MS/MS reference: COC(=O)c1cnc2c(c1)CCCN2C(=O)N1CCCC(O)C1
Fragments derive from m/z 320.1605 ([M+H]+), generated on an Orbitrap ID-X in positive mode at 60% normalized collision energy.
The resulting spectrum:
43.0178/14 C2H3O+;
56.0494/46 C3H6N+;
67.0541/25 C5H7+;
84.0806/82 C5H10N+;
117.0573/29 C8H7N+;
131.0603/19 C8H7N2+;
132.0681/30 C8H8N2+;
147.0916/27 C9H11N2+;
149.0709/14 C8H9N2O+;
159.0552/21 C9H7N2O+;
161.0345/25 C8H5N2O2+;
175.0868/25 C10H11N2O+;
191.0452/100 C9H7N2O3+;
191.0815/65 C10H11N2O2+;
193.0973/33 C10H13N2O2+;
219.0767/23 C11H11N2O3+
